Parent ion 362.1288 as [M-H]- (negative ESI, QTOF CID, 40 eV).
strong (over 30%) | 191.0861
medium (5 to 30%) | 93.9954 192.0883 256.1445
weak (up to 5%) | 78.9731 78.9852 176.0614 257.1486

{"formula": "C16H21N5O3S", "groups": "amide, sulfonamide, benzene ring, piperidine", "smiles": "n1nc(C(=O)N2CCCC(CNS(C)(=O)=O)C2)cn1-c1ccccc1"}
